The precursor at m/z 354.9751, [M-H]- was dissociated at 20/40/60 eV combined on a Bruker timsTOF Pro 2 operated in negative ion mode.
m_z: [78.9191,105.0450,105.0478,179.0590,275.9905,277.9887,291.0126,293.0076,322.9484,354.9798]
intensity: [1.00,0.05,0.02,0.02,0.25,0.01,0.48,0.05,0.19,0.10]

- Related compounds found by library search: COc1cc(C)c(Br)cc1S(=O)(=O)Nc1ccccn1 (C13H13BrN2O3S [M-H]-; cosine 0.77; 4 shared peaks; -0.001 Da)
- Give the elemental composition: C13H13BrN2O3S
- Diagnostic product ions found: 78.9191 = bromide
- Deduced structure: COc1ccc(Br)cc1S(=O)(=O)Nc1ncccc1C
